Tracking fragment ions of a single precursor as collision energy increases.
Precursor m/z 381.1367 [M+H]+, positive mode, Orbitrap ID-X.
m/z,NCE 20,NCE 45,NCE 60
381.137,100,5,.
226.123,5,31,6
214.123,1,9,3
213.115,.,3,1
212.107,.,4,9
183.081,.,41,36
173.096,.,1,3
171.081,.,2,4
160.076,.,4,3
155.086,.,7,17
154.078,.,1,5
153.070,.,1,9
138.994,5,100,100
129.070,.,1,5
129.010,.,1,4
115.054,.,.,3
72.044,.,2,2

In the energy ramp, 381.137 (C22H22ClN2O2+) starts as the base peak and 138.994 (C7H4ClO+) ends as it.
1. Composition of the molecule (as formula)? C22H21ClN2O2
2. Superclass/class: Benzene and substituted derivatives / Benzoyl derivatives
3. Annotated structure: O=C(c1ccc(Cl)cc1)N1CCC(=Cc2ccc(C3=NCCO3)cc2)CC1
